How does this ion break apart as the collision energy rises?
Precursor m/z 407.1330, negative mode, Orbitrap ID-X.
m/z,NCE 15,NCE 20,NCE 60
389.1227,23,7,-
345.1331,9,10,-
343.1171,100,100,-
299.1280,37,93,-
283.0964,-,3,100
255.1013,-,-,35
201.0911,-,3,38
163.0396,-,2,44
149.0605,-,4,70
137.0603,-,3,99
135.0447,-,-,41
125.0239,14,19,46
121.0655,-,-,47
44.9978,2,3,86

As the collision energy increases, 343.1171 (C19H19O6-) gives way to 283.0964 (C17H15O4-) as the dominant ion.
{"adduct": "[M-H]-", "fragments": "389.1227 C20H21O8-, 343.1171 C19H19O6-, 299.1280 C18H19O4-, 283.0964 C17H15O4-, 255.1013 C16H15O3-, 201.0911 C13H13O2-, 163.0396 C9H7O3-, 149.0605 C9H9O2-", "formula": "C20H24O9", "class": "Prenol lipids / Terpene lactones", "smiles": "C=C1C(O)C2(O)OCC34C(CC5C(C)=CC(=O)C(O)C5(C)C23)OC(=O)C(O)C14O", "name": "Eurycomanone"}
